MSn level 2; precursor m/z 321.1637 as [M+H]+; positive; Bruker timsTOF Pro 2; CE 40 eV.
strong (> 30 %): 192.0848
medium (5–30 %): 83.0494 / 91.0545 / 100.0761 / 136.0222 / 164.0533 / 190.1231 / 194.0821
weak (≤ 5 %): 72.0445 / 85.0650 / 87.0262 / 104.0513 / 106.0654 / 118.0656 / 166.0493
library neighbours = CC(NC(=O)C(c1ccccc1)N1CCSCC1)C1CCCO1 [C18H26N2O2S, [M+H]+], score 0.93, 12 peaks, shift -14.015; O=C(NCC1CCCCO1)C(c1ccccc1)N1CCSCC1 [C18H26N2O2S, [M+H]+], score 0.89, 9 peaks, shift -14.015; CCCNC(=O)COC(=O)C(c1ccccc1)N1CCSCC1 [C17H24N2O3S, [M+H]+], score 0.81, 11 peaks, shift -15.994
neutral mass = 320.1558
candidate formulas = C10H24N8S2 (-0.3 ppm), C17H24N2O2S (+1.8 ppm), C15H26FO4P (+3.6 ppm), C10H24F3N4O2P (-7.7 ppm); 34 CHNOPSFCl formulas within 10 ppm
formula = C17H24N2O2S
precursor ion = C17H25N2O2S+
fragments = 192.0848 C11H14NS+, 190.1231 C12H16NO+, 164.0533 C9H10NS+, 106.0654 C7H8N+, 100.0761 C5H10NO+, 91.0545 C7H7+, 85.0650 C5H9O+, 83.0494 C5H7O+
smiles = O=C(NCC1CCCO1)C(c1ccccc1)N1CCSCC1
